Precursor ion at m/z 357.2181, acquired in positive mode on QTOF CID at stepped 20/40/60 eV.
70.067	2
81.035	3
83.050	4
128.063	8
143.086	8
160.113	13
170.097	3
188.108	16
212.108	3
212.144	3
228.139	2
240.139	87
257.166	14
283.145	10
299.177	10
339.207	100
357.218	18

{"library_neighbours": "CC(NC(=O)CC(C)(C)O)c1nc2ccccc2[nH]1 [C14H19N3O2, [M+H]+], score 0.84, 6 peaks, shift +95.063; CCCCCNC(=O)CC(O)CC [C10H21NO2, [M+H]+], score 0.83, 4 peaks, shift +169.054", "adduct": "[M+H]+", "neutral_mass": "356.2100", "formula": "C21H28N2O3", "neutral_losses": "H2O (water) to 339.207", "rdbe": "9", "smiles": "CC(C)c1oc(C2CCCN2C(=O)CC(C)(C)O)nc1-c1ccccc1"}
